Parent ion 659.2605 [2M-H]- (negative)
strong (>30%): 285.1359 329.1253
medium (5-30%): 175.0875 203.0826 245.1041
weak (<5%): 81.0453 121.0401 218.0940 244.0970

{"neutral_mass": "330.1328", "formula": "C16H18N4O4", "fragments": "329.1253 C16H17N4O4-; 285.1359 C15H17N4O2-; 245.1041 C12H13N4O2-; 203.0826 C11H11N2O2-; 175.0875 C10H11N2O-", "groups": "carboxylic acid; amide; pyridine", "smiles": "CC(C)C(NC(=O)c1cncc(C(=O)O)c1)c1nc(C2CC2)no1", "instrument": "Bruker timsTOF Pro 2", "collision_energy": "40 eV", "ccs": "265.7"}
